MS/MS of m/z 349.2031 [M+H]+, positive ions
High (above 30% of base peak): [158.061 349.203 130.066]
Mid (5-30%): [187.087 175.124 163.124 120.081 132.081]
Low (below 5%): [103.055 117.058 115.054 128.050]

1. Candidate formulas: C21H24N4O (+2.3 ppm), C17H30ClFN2O2 (-6.2 ppm), C14H21FN10 (+6.8 ppm), C18H28N4OS (-7.3 ppm); 33 CHNOPSFCl formulas within 10 ppm
2. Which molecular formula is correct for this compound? C21H24N4O
3. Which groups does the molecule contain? secondary amine; tertiary amine; benzene ring; pyridine; pyrrolidine
4. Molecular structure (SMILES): CN1CCC(CNCc2cc3ccccc3nc2O)C1c1cccnc1
5. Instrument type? Bruker timsTOF Pro 2
6. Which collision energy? 20/40/60 eV combined
7. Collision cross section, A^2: 184.2
